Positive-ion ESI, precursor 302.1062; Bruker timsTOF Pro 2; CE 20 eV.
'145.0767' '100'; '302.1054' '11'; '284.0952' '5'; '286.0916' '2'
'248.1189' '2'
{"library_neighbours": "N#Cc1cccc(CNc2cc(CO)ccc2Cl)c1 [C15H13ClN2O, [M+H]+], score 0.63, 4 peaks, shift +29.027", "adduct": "[M+H]+", "candidate_formulas": "C11H13F2N5O3 (+0.9 ppm), C13H17ClFN3O2 (-1.4 ppm), C16H16ClN3O (+2.4 ppm), C8H20ClN5O3S (+4.6 ppm); 37 CHNOPSFCl formulas within 10 ppm", "formula": "C16H16ClN3O", "precursor_ion": "C16H17ClN3O+", "groups": "alcohol; aniline nitrogen; benzene ring; imidazole; aryl chloride", "smiles": "Cn1c(CNc2cc(CO)ccc2Cl)nc2ccccc21", "name": "(4-chloro-3-{[(1-methyl-1H-1,3-benzodiazol-2-yl)methyl]amino}phenyl)methanol"}
